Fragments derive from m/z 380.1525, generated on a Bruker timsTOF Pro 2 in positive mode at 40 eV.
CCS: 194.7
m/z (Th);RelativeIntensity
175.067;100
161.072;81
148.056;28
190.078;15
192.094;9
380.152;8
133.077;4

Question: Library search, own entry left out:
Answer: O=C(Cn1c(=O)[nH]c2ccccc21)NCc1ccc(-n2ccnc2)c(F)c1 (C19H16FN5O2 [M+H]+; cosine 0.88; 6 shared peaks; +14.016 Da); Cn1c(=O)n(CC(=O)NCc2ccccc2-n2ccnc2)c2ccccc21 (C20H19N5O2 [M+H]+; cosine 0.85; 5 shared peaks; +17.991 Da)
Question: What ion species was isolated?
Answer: [M+H]+
Question: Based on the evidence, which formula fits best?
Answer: C20H18FN5O2
Question: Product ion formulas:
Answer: 190.078 C10H9FN3+; 175.067 C10H8FN2+; 148.056 C9H7FN+
Question: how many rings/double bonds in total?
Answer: 14
Question: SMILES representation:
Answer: Cn1c(=O)n(CC(=O)NCc2ccc(-n3ccnc3)c(F)c2)c2ccccc21
